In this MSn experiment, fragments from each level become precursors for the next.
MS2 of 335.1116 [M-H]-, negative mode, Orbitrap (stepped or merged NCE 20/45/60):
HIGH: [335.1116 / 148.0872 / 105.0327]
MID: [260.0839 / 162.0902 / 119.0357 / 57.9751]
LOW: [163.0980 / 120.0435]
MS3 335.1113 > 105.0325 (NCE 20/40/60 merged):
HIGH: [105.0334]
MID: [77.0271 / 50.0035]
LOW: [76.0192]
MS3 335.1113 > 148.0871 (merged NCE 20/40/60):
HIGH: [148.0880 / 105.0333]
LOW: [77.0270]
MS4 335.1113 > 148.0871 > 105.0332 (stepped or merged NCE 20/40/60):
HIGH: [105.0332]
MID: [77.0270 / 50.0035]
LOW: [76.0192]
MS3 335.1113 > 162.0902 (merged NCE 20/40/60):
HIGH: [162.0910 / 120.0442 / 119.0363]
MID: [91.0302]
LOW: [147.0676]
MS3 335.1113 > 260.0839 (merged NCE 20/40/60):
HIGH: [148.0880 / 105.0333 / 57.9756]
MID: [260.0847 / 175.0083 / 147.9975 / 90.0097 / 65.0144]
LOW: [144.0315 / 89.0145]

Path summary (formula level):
C14H19N6S2- -(C3H7S)-> C11H12N6S-
{"formula": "C14H20N6S2", "smiles": "C(C)(C)Cc1cc(-c2nn3c(CSC(C)C)nnc3s2)n[nH]1"}
